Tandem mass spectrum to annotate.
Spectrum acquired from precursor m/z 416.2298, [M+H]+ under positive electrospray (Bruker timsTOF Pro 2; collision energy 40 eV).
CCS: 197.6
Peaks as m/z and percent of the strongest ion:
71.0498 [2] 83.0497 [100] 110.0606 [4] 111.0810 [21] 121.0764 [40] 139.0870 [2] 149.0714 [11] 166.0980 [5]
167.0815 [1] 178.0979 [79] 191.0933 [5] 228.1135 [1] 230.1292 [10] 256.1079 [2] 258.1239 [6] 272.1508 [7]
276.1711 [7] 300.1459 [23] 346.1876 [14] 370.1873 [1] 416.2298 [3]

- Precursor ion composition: C21H30N5O4+
- Major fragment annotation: 346.1876 C17H24N5O3+, 300.1459 C15H18N5O2+, 230.1292 C13H16N3O+, 178.0979 C9H12N3O+, 149.0714 C8H9N2O+, 121.0764 C7H9N2+, 111.0810 C7H11O+, 83.0497 C5H7O+
- If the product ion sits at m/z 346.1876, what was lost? C4H6O
- So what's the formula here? C21H29N5O4
- Tentative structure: CCOC1(c2nc(C3CCCO3)no2)CCN(C(=O)c2cc(N(C)C)ccn2)CC1
